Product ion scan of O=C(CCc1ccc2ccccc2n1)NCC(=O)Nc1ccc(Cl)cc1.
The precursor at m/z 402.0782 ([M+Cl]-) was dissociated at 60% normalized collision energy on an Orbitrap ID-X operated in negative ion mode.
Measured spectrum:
(126.0111 69) C6H5ClN-; (142.0654 15); (183.0323 100) C8H8ClN2O-
